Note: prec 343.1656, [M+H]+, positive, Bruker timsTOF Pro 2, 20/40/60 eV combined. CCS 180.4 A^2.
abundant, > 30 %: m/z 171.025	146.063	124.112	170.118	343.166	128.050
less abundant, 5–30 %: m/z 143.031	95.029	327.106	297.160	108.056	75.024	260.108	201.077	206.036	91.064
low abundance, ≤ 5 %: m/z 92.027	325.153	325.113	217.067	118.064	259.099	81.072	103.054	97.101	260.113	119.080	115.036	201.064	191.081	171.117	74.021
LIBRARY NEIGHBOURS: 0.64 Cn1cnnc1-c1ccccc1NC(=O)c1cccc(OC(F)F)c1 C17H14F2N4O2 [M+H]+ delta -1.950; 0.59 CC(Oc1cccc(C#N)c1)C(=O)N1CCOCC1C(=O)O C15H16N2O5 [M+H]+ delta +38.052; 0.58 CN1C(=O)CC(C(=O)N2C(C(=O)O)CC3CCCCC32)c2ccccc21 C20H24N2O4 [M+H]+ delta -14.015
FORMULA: C19H22N2O4
FRAGMENTS: 170.118 C9H16NO2+, 128.050 C9H6N+, 124.112 C8H14N+
NAME: 1-(2-oxo-1,2,3,4-tetrahydroquinoline-4-carbonyl)-octahydro-1H-indole-2-carboxylic acid
SMILES: O=C1CC(C(=O)N2C(C(=O)O)CC3CCCCC32)c2ccccc2N1
